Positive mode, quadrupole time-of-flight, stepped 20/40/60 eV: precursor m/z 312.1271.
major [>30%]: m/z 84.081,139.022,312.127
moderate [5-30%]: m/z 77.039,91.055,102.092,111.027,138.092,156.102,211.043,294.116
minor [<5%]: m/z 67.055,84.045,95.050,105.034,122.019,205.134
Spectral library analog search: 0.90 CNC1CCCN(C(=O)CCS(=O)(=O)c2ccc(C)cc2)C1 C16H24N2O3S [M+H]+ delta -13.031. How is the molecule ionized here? [M+H]+. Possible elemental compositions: C8H21N7O2S2 (0.0 ppm), C12H22FNO5S (-1.4 ppm), C15H21NO4S (+2.2 ppm), C13H24ClFNO2P (-6.1 ppm); 34 CHNOPSFCl formulas within 10 ppm. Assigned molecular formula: C15H21NO4S. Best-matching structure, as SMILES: Cc1ccc(S(=O)(=O)CCC(=O)N2CCC(O)CC2)cc1. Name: 1-(4-hydroxypiperidin-1-yl)-3-(4-methylbenzenesulfonyl)propan-1-one.
